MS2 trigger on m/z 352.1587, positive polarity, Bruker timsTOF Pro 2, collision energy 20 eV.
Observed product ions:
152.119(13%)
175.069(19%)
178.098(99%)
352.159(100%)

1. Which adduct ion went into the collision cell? [M+H]+
2. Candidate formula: C16H19F2N5O2
3. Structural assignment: CN(C)c1cc(CNC(=O)Nc2cccc(OCC(F)F)n2)ccn1
